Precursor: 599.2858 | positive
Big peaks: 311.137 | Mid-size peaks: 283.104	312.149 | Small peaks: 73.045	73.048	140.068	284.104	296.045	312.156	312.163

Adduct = [2M+Na]+
Formula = C16H20N2O3
Smiles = NC(=O)C1CN(C(=O)C2(c3ccccc3)CCC2)CCO1
Instrument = Bruker timsTOF Pro 2
Collision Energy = 60 eV
Ccs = 236.1
